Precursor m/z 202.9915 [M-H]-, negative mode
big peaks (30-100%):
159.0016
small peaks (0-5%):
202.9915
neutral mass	203.9989
formula	C8H6ClFO3
smiles	COc1cc(Cl)c(F)c(C(=O)O)c1
name	3-chloro-2-fluoro-5-methoxybenzoic acid
instrument	Orbitrap ID-X
collision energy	15% (normalized)
